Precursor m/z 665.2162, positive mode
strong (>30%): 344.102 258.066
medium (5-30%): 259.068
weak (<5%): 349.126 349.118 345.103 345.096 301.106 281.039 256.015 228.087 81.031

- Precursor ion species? [2M+Na]+
- Give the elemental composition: C15H16FN3O4
- Deduced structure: COc1ccc(C(=O)Nc2cnn(C(C)(C)C(=O)O)c2)c(F)c1
- Best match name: 2-[4-(2-fluoro-4-methoxybenzamido)-1H-pyrazol-1-yl]-2-methylpropanoic acid
- Instrument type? Bruker timsTOF Pro 2
- Which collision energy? 60 eV
- Collision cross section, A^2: 251.4
